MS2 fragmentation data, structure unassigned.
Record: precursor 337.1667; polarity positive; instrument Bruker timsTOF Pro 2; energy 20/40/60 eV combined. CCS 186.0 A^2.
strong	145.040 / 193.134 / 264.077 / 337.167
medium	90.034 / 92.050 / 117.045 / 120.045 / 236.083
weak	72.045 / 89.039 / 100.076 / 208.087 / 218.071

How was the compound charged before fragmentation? [M+H]+. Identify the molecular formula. C19H20N4O2. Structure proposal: c1(C(=O)Nc2cccc(C(=O)N(CC)CC)c2)n[nH]c2ccccc12.
